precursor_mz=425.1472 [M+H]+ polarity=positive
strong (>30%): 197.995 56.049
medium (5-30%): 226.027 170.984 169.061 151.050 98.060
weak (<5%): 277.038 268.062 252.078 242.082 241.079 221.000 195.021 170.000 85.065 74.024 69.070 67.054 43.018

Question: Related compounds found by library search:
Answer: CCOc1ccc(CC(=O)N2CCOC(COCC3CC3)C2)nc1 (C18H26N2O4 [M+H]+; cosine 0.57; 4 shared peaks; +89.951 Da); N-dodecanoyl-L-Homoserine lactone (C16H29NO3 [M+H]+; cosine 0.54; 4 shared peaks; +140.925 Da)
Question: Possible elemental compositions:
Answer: C20H25ClN2O6 (-0.4 ppm), C19H22F6N2S (-2.0 ppm), C18H25Cl2F3N4 (-2.2 ppm), C15H28ClF3N2O4S (-2.6 ppm), C13H22ClF5N6O2 (-3.2 ppm); 110 CHNOPSFCl formulas within 5 ppm
Question: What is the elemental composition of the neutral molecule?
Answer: C20H25ClN2O6
Question: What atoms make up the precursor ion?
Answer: C20H26ClN2O6+
Question: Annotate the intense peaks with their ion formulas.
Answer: 226.027 C10H9ClNO3+; 197.995 C8H5ClNO3+; 169.061 C7H9N2O3+; 151.050 C7H7N2O2+; 98.060 C5H8NO+
Question: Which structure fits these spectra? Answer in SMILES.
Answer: CCOc1cc(C2NC(=O)N(C)C(C)=C2C(=O)OCC2CCCO2)cc(Cl)c1O
Question: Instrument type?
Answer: Orbitrap ID-X
Question: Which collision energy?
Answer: 60% (normalized)
